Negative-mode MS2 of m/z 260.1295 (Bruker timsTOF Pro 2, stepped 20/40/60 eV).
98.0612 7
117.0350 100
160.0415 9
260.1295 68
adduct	[M-H]-
formula	C15H19NO3
rdbe	7
smiles	CCC(C)(CCO)NC(=O)c1coc2ccccc12
